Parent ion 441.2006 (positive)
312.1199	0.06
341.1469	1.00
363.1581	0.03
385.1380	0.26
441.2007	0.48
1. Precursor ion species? [M+Na]+
2. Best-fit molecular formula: C22H30N2O6
3. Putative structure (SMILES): CC(C)(C)OC(=O)N1CC(OCC(=O)N2CCCC2c2cccc3c2OCCO3)C1
4. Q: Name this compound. tert-butyl 3-{2-[2-(2,3-dihydro-1,4-benzodioxin-5-yl)pyrrolidin-1-yl]-2-oxoethoxy}azetidine-1-carboxylate
5. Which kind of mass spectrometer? Bruker timsTOF Pro 2
6. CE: 20/40/60 eV combined
7. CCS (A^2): 196.2
